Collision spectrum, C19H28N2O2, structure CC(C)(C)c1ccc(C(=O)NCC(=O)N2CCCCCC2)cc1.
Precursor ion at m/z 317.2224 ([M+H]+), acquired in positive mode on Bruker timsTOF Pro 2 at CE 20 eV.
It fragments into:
100.1124 : 100 C6H14N+ / 161.0970 : 23 C11H13O+ / 218.1182 : 23 C13H16NO2+ / 299.2134 : 2 C19H27N2O+ / 317.2225 : 9 C19H29N2O2+
Ion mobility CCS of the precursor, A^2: 188.5
